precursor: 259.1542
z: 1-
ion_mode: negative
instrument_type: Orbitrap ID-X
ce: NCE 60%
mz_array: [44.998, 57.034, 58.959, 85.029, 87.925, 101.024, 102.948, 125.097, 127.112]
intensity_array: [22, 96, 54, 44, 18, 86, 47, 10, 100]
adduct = [M-H]-
neutral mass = 260.1624
precursor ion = C13H23O5-
fragments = 127.112 C8H15O-; 101.024 C4H5O3-; 85.029 C4H5O2-; 57.034 C3H5O-; 44.998 CHO2-
formula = C13H24O5
rdbe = 2
groups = carboxylic acid; ester; alcohol; long alkyl chain
smiles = CCCCCCCCOC(=O)C(O)CCC(=O)O
